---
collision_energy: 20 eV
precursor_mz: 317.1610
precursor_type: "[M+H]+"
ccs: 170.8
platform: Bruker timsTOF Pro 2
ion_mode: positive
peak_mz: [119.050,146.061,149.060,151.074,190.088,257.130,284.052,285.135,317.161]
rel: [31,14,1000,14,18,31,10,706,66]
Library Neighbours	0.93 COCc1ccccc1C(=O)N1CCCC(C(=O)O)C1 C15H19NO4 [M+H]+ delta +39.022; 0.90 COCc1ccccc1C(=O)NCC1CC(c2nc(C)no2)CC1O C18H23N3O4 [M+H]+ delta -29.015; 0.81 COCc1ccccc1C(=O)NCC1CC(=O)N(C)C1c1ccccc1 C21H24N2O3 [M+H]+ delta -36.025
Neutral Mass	316.1535
Formula	C16H20N4O3
Fragments	285.135 C15H17N4O2+; 149.060 C9H9O2+; 119.050 C8H7O+
Neutral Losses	CH4O (methanol) to 285.135
Groups	amide; methoxy; benzene ring; pyrrolidine
Smiles	COCc1ccccc1C(=O)N1CC(OC)C(c2c[nH]nn2)C1
